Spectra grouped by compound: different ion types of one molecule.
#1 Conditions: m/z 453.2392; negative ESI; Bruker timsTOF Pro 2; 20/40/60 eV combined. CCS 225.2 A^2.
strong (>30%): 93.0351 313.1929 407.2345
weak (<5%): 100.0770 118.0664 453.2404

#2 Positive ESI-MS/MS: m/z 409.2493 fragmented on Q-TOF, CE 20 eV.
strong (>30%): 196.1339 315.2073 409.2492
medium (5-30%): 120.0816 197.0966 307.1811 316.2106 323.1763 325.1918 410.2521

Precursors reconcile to 408.2410 from 453.2392 as [M+HCOO]-, 408.2420 from 409.2493 as [M+H]+.
1. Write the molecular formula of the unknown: C25H32N2O3
2. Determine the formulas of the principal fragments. from the [M+HCOO]- precursor, 407.2345 C25H31N2O3-, 313.1929 C19H25N2O2-, 118.0664 C8H8N-, 93.0351 C6H5O-
3. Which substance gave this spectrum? 1-(2,2-dimethylpropanoyl)-N-{[4-(phenoxymethyl)phenyl]methyl}piperidine-4-carboxamide
4. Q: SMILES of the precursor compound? CC(C)(C)C(=O)N1CCC(C(=O)NCc2ccc(COc3ccccc3)cc2)CC1
